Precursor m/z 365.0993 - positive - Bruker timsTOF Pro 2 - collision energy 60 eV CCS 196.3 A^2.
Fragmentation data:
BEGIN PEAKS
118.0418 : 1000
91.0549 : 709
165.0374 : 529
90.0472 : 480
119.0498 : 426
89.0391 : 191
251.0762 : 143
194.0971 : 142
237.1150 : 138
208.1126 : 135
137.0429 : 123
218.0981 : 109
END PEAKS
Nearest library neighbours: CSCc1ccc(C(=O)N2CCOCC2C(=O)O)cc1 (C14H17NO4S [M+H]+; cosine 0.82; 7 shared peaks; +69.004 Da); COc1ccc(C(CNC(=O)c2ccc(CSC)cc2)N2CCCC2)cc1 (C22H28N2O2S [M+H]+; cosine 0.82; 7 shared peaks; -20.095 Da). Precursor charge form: [M+H]+. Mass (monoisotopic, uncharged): 364.0915. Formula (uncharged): C17H20N2O3S2. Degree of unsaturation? 9. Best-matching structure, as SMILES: CSCc1ccc(C(=O)Nc2cc(S(N)(=O)=O)cc(C)c2C)cc1.
